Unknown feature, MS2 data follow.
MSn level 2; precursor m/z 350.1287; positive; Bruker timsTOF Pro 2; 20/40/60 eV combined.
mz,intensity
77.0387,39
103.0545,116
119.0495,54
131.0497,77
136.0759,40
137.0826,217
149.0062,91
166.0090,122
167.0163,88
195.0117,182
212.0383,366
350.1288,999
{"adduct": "[M+H]+", "formula": "C15H19N5O3S", "smiles": "C(=O)(c1cc(C)c(C)c(S(N)(=O)=O)c1)N1CCn2c(C)nnc2C1"}
